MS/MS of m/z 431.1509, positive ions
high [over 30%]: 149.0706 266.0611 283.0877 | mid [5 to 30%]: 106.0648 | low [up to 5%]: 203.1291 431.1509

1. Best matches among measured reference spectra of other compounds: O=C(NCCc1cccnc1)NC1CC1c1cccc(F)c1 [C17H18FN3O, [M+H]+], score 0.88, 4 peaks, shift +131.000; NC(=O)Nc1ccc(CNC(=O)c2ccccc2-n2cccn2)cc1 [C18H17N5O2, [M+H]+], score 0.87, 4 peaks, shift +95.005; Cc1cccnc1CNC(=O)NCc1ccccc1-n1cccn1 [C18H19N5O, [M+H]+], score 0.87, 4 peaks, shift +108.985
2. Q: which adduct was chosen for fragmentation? [M+H]+
3. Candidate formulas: C24H19FN4O3 (-1.2 ppm), C15H30N2O8S2 (-1.7 ppm), C9H20F6N10OS (-2.4 ppm), C17H25F3O9 (-3.4 ppm); 108 CHNOPSFCl formulas within 5 ppm
4. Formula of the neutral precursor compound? C24H19FN4O3
5. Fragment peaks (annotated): 283.0877 C16H12FN2O2+, 266.0611 C16H9FNO2+, 149.0706 C8H9N2O+, 106.0648 C7H8N+
6. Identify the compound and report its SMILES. NC(=O)Nc1ccc(CNC(=O)c2ccccc2-c2ncc(-c3ccc(F)cc3)o2)cc1
7. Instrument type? Orbitrap ID-X
8. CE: NCE 20
